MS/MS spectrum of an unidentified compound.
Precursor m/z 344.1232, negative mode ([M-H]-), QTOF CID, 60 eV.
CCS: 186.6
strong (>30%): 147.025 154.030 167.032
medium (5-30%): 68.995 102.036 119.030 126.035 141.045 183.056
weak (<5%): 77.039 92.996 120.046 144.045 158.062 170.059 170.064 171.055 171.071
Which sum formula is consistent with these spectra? C15H18F3N3O3
Groups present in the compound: carboxylic acid, amide, secondary amine, tertiary amine, benzene ring, piperazine, trifluoromethyl
Structure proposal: O=C(O)c1ccc(C(=O)NCC(N2CCNCC2)C(F)(F)F)cc1
